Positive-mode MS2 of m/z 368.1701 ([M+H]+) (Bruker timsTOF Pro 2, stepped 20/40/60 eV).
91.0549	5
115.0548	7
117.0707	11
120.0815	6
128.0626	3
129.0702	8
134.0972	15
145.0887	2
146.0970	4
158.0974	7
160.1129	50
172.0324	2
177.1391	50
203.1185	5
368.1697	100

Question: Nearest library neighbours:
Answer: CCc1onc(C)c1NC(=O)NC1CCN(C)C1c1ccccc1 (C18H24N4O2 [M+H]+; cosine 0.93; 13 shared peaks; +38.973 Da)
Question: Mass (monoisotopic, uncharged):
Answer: 367.1620
Question: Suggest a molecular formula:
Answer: C17H20F3N5O
Question: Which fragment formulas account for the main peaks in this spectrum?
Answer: 203.1185 C12H15N2O+; 177.1391 C11H17N2+; 129.0702 C10H9+
Question: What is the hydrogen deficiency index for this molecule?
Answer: 9
Question: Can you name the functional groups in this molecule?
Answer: tertiary amine; urea; benzene ring; pyrrolidine; pyrazole; trifluoromethyl
Question: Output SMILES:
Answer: O=C(Nc1cn(C)nc1C(F)(F)F)NC1CCN(C)C1c1ccccc1
Question: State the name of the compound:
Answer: 3-(1-methyl-2-phenylpyrrolidin-3-yl)-1-[1-methyl-3-(trifluoromethyl)-1H-pyrazol-4-yl]urea
